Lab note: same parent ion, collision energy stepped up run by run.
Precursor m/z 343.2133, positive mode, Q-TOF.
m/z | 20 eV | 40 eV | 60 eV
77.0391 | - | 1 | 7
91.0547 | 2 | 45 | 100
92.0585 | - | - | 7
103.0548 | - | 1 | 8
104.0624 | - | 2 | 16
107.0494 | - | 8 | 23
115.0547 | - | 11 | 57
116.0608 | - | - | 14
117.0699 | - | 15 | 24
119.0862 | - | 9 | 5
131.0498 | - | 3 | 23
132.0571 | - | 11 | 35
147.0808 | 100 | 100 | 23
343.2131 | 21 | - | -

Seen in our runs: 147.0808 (C10H11O+) tops the low-energy scan, 91.0547 (C7H7+) tops the high-energy scan.
Question: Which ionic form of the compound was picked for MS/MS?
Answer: [M+H]+
Question: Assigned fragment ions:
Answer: 147.0808 C10H11O+; 132.0571 C7H6N3+; 131.0498 C9H7O+; 117.0699 C9H9+; 115.0547 C9H7+; 107.0494 C7H7O+; 104.0624 C8H8+; 91.0547 C7H7+
Question: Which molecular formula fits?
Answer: C19H26N4O2
Question: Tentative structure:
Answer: COc1ccccc1C=CCN1CCCC(O)(Cc2nncn2C)C1
Question: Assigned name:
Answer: 1-[3-(2-methoxyphenyl)prop-2-en-1-yl]-3-[(4-methyl-4H-1,2,4-triazol-3-yl)methyl]piperidin-3-ol
